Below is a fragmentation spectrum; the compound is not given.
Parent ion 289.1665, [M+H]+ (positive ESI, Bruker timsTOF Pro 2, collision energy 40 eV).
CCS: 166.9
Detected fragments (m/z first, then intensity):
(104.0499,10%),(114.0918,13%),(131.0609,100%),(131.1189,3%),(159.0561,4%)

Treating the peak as [M+H]+ leaves a neutral of 289.1665 - 1.0073 = 288.1592 Da.
The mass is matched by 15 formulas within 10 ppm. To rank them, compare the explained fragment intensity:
C15H20N4O2 +2.1 ppm, 100%
C8H17FN10O +7.4 ppm, 24%
C12H21FN4O3 -1.9 ppm, 13%
C13H25N2O3P -3.7 ppm, 13%
C15H20N4O2 explains the most fragment signal, so it is taken as the formula (+2.1 ppm, 8 rings plus double bonds).
Proposed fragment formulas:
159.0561 C9H7N2O+, loss of C6H14N2O
131.1189 C6H15N2O+, loss of C9H6N2O
131.0609 C8H7N2+, loss of C7H14N2O2
114.0918 C6H12NO+, loss of C9H9N3O
104.0499 C7H6N+, loss of C8H15N3O2
Substructures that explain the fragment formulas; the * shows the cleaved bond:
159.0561 *C(=O)Cc1cnn2ccccc12
131.1189 *NCC1CN(C)CCO1
131.0609 *Cc1cnn2ccccc12
114.0918 *CC1CN(C)CCO1
Result: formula C15H20N4O2, SMILES CN1CCOC(CNC(=O)Cc2cnn3ccccc23)C1
